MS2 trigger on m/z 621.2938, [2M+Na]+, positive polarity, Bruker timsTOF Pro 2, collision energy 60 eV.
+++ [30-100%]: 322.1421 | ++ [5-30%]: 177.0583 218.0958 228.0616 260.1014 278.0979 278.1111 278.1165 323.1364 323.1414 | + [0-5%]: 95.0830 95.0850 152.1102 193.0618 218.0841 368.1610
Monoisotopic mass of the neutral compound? 299.1521
Identify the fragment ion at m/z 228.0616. C11H11NNaO3+
Formula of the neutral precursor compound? C18H21NO3
What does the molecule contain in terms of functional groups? lactone, amide, benzene ring
Predicted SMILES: CN(C(=O)CC1OC(=O)c2ccccc21)C(C1CC1)C1CC1
